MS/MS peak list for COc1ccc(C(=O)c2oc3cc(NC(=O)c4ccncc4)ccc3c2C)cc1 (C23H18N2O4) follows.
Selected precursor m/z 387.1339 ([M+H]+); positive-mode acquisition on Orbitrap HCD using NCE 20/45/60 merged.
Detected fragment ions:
106.0283 136
119.0486 87
135.0436 535
175.0389 227
279.0765 461
387.1336 999
